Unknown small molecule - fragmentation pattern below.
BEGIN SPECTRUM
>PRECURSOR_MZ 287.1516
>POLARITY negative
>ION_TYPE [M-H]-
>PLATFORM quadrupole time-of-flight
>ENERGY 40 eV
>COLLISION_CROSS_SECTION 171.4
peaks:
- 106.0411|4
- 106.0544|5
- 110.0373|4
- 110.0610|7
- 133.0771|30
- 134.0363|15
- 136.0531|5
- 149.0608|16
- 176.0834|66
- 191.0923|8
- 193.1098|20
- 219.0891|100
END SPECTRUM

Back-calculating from [M-H]-, 287.1516 + 1.0073 yields a neutral mass of 288.1589 Da.
My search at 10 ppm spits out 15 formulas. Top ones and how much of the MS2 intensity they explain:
C15H20N4O2 +0.9 ppm, 100%
C10H21ClN8 +3.8 ppm, 97%
C8H17FN10O +6.2 ppm, 100%
Parsimony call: C15H20N4O2 (+0.9 ppm, RDBE 8) beats C8H17FN10O, which covers the fragments equally but needs more heteroatom kinds.
Peak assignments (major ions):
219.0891 C10H11N4O2-, loss of C5H8
193.1098 C9H13N4O-, loss of C6H6O
191.0923 C9H11N4O-, loss of C6H8O
176.0834 C9H10N3O-, loss of C6H9NO
134.0363 C6H4N3O-, loss of C9H15NO
133.0771 C8H9N2-, loss of C7H10N2O2
110.0610 C6H8NO-, loss of C9H11N3O
Give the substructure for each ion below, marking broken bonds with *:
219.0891 *C(=O)N1CCCCC1c1[nH]ncc1C(N)=O
193.1098 *N1CCCCC1c1[nH]ncc1C(N)=O
191.0923 *N1CCCCC1c1[nH]ncc1C(N)=O
134.0363 *CC(*)c1[nH]ncc1C(N)=O
Structure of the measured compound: 5-[1-(4-methylpent-2-ynoyl)piperidin-2-yl]-1H-pyrazole-4-carboxamide, C15H20N4O2, CC(C)C#CC(=O)N1CCCCC1c1[nH]ncc1C(N)=O.
